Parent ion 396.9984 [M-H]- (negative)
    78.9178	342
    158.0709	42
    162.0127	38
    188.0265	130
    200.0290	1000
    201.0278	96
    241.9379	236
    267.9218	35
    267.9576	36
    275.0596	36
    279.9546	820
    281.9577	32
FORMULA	C14H15BrN4O3S
FRAGMENTS	279.9546 C10H7BrN3S-; 200.0290 C10H6N3S-; 78.9178 Br-
SMILES	CC(=O)N1CC(OCC(=O)Nc2cc(-c3ccc(Br)s3)n[nH]2)C1
NAME	2-[(1-acetylazetidin-3-yl)oxy]-N-[3-(5-bromothiophen-2-yl)-1H-pyrazol-5-yl]acetamide
INSTRUMENT	Bruker timsTOF Pro 2
COLLISION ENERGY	40 eV
CCS	200.2
